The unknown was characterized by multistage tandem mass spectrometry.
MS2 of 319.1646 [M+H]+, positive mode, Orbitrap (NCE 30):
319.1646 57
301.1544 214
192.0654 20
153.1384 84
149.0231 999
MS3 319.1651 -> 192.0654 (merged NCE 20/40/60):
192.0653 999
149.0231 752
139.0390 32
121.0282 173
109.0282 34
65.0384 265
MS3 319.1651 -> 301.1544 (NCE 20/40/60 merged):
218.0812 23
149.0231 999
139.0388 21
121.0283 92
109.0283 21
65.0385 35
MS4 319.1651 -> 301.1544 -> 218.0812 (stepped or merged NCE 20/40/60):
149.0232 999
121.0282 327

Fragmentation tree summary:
C17H23N2O4+ -(C7H13NO)-> C10H10NO3+
C17H23N2O4+ -(H2O)-> C17H21N2O3+ -(C5H9N)-> C12H12NO3+
Q: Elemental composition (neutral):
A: C17H22N2O4
Q: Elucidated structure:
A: O=C(c1ccc2c(c1)OCO2)N1CCN(CC(O)C2CC2)CC1
